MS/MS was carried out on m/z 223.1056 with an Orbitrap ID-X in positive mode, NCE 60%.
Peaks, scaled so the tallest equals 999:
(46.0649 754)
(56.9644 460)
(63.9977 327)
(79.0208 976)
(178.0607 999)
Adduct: [M+Na]+
Formula: C9H16N2O3
Rdbe: 3
Smiles: O=C(N(C)C)N1CCC(C(=O)O)CC1
